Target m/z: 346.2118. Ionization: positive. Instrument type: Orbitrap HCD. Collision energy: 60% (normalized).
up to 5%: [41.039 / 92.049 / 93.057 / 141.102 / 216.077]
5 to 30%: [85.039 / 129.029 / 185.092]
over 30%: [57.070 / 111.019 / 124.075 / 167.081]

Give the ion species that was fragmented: [M+H]+
Which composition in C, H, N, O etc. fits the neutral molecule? C19H27N3O3
Tentative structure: COc1cccc(NC(=O)c2cn(CC(C)C)nc2OCC(C)C)c1
